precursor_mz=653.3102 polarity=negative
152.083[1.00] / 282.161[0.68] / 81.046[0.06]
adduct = [2M-H]-
formula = C18H21N3O3
precursor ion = C36H41N6O6-
smiles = Cn1nccc1C(NC(=O)CC1CCc2ccccc2C1)C(=O)O
instrument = Bruker timsTOF Pro 2
collision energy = 60 eV
ccs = 257.2
